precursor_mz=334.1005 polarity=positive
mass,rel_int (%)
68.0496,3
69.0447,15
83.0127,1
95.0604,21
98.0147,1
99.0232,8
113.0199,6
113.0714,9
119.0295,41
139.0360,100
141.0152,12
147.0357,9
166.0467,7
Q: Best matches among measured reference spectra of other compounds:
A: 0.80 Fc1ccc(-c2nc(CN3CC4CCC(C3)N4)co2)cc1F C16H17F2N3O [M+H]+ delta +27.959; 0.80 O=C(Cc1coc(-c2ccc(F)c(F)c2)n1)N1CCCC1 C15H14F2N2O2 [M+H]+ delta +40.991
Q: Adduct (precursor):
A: [M+H]+
Q: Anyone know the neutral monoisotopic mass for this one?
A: 333.0925
Q: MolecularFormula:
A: C16H13F2N3O3
Q: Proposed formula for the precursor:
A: C16H14F2N3O3+
Q: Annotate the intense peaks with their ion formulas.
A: 166.0467 C9H6F2N+; 113.0714 C5H9N2O+; 113.0199 C6H3F2+; 95.0604 C5H7N2+; 69.0447 C3H5N2+; 68.0496 C4H6N+
Q: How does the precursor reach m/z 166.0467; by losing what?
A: C7H8N2O3
Q: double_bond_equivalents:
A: 11
Q: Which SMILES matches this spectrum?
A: O=C(Cc1coc(-c2ccc(F)c(F)c2)n1)OCCn1cccn1
Q: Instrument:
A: Bruker timsTOF Pro 2
Q: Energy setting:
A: 60 eV
Q: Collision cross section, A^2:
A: 167.2
